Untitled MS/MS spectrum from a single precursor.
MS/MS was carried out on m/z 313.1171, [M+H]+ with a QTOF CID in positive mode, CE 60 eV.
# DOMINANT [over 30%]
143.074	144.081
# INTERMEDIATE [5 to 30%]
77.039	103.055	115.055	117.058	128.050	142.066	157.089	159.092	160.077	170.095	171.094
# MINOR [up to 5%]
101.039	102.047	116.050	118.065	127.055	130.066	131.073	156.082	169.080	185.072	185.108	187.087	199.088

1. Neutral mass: 312.1086
2. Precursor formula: C15H16F3N2O2+
3. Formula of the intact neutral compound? C15H15F3N2O2
4. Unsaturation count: 8
5. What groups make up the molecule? amide; alcohol; benzene ring; pyridine; trifluoromethyl
6. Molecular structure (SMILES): Cc1cc(C(=O)NCCC(O)C(F)(F)F)c2ccccc2n1
7. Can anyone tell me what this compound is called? 2-methyl-N-(4,4,4-trifluoro-3-hydroxybutyl)quinoline-4-carboxamide
